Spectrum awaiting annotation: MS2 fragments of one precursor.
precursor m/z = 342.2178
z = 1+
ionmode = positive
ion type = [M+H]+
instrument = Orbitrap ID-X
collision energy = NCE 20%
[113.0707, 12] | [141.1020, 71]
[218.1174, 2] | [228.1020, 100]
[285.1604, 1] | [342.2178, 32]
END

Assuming [M+H]+, what neutral mass results? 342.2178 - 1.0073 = 341.2105 Da.
5 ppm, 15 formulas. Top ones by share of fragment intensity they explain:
C11H29FN7O2P +0.3 ppm, 100%
C20H27N3O2 +0.6 ppm, 100%
C13H27N9S -1.4 ppm, 56%
C10H25F2N9O2 +1.7 ppm, 100%
C15H28ClN7 +3.1 ppm, 56%
Fragment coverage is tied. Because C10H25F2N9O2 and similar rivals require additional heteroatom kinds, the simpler C20H27N3O2 is chosen (+0.6 ppm; RDBE 9).
The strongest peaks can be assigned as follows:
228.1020 C14H14NO2+, loss of C6H14N2
141.1020 C7H13N2O+, loss of C13H15NO
113.0707 C5H9N2O+, loss of C15H19NO
This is 1-[1-ETHYL-4-(4-METHOXYPHENYL)-1H-PYRROLE-2-CARBONYL]-4-METHYL-1,4-DIAZEPANE (C20H27N3O2): N1(C(=O)c2cc(-c3ccc(OC)cc3)cn2CC)CCCN(C)CC1
Isomers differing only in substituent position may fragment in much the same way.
